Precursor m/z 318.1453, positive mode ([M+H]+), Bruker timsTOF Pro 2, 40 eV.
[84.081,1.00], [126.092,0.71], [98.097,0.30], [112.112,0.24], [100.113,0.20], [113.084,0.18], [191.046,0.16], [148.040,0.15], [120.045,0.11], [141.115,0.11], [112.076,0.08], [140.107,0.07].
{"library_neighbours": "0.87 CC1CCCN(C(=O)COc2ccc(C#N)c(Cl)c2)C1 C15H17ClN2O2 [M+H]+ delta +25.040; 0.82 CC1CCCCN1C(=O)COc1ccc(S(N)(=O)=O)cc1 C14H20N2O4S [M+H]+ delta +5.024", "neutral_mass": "317.1376", "candidate_formulas": "C16H19N3O4 (+1.5 ppm), C9H16F5N7 (-2.2 ppm), C10H20N7O3P (+4.7 ppm), C8H24ClN7O2S (-6.5 ppm), C11H17F2N7O2 (-10.0 ppm); 42 CHNOPSFCl formulas within 10 ppm", "formula": "C16H19N3O4", "precursor_ion": "C16H20N3O4+", "fragments": "191.046 C9H7N2O3+, 148.040 C8H6NO2+, 126.092 C7H12NO+, 113.084 C6H11NO+, 112.112 C7H14N+, 100.113 C6H14N+, 98.097 C6H12N+, 84.081 C5H10N+", "rdbe": "9", "smiles": "CC1CCN(C(=O)COc2ccc3oc(C(N)=O)nc3c2)CC1"}
